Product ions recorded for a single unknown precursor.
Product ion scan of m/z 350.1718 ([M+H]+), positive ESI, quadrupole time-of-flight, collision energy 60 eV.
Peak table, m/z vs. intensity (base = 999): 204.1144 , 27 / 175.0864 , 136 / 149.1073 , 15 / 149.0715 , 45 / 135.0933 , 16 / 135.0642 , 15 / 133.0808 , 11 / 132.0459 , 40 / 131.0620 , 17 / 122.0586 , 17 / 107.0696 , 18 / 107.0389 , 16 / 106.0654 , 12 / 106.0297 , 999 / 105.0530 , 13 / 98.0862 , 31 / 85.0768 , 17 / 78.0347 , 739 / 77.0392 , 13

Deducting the [M+H]+ adduct from the precursor gives 350.1718 - 1.0073 = 349.1645 Da.
Accurate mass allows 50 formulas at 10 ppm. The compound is C18H19N7O (-1.7 ppm, 13 rings plus double bonds).
So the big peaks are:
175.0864 C10H11N2O+, loss of C8H9N5
149.0715 C8H9N2O+, loss of C10H11N5
132.0459 C8H6NO+, loss of C10H14N6
106.0297 C6H4NO+, loss of C12H16N6
78.0347 C5H4N+, loss of C13H16N6O
Answer: C18H19N7O, O=C(c1cccnc1)N1CCN(Cc2nnnn2-c2ccccc2)CC1
